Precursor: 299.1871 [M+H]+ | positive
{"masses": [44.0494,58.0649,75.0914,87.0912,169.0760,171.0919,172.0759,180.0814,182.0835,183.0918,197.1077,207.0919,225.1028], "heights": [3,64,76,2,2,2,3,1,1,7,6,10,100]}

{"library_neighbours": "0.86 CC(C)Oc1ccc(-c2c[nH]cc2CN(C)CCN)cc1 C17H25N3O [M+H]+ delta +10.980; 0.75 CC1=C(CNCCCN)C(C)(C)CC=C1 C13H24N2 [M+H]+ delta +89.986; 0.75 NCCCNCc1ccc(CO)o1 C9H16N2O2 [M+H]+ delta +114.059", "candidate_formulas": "C17H22N4O (+1.6 ppm), C14H23FN4O2 (-2.3 ppm), C9H26N6O3S (+3.7 ppm), C15H27N2O2P (-4.0 ppm), C16H27ClN2O (-4.6 ppm); 8 CHNOPSFCl formulas within 5 ppm", "formula": "C17H22N4O", "smiles": "C=CC(=O)Nc1cccc(-c2c[nH]cc2CN(C)CCN)c1", "instrument": "Orbitrap ID-X", "collision_energy": "30% (normalized)"}
